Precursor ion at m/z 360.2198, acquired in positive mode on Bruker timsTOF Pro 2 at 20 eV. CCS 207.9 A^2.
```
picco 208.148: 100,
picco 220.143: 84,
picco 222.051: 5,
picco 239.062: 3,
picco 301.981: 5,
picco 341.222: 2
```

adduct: [M+H]+
formula: C19H26FN5O
groups: lactam, secondary amine, pyridine, pyrazole, aryl fluoride
smiles: CCN1C(=O)CCC(CNC(C)c2cncc(F)c2)C1c1cnn(C)c1
